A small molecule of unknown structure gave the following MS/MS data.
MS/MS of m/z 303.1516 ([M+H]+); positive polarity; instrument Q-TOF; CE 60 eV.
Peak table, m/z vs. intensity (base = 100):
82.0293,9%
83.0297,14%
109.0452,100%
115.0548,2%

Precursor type [M+H]+; M(neutral) = 303.1516 - 1.0073 = 302.1443 Da.
Exam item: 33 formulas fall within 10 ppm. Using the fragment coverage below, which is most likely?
C10H19FN8S +1.9 ppm, 100%
C17H19FN2O2 +4.2 ppm, 100%
C12H17F3N6 -7.8 ppm, 100%
Coverage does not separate C17H19FN2O2 from C12H17F3N6; the formula is C17H19FN2O2 (+4.2 ppm, RDBE 9).
Main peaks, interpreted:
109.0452 C7H6F+, loss of C10H14N2O2; fluorobenzyl
82.0293 C4H4NO+, loss of C13H16FNO
Explained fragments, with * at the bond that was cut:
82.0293 *c1cc(C)no1
Answer: C17H19FN2O2, Cc1cc(C(=O)NCC2(c3ccc(F)cc3)CCCC2)on1
